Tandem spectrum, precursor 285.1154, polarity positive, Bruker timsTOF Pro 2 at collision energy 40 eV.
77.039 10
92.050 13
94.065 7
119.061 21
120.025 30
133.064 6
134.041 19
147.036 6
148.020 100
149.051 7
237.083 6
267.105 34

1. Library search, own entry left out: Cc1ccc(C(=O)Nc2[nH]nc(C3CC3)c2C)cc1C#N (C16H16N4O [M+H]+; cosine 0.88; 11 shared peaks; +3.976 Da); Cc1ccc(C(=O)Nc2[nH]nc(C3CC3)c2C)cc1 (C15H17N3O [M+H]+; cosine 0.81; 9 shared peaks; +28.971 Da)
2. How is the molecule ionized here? [M+H]+
3. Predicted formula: C15H13FN4O
4. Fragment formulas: 267.105 C15H12FN4+; 148.020 C8H3FNO+; 147.036 C8H4FN2+; 120.025 C7H3FN+; 119.061 C7H7N2+; 92.050 C6H6N+; 77.039 C6H5+
5. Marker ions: 77.039 = phenyl
6. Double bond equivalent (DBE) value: 11
7. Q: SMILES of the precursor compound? n1[nH]c(NC(=O)c2ccc(F)c(C#N)c2)c(C)c1C1CC1
8. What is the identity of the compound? 3-cyano-N-(3-cyclopropyl-4-methyl-1H-pyrazol-5-yl)-4-fluorobenzamide
